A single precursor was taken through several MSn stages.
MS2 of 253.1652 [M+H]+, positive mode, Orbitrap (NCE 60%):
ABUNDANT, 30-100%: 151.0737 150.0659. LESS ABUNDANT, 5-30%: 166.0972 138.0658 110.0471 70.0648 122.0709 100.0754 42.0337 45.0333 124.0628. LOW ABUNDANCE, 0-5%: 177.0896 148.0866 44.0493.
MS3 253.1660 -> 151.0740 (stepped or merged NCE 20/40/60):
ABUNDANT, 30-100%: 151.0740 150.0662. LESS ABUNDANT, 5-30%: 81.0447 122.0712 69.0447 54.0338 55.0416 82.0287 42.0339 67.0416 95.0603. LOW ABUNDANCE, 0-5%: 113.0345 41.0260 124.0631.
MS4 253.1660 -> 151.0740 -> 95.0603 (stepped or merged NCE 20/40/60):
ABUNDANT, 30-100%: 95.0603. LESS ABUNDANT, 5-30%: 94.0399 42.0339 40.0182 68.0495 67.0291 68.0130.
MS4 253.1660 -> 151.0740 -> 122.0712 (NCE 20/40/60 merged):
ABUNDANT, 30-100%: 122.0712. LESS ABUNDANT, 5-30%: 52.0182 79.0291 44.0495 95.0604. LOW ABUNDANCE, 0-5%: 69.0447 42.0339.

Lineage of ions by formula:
C12H21N4O2+ -(C5H12NO)-> C7H9N3O+ -(C2H2NO)-> C5H7N2+
C12H21N4O2+ -(C5H12NO)-> C7H9N3O+ -(CHO)-> C6H8N3+
formula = C12H20N4O2
smiles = Cc1ncnc(N2CCN(CCO)CC2)c1OC
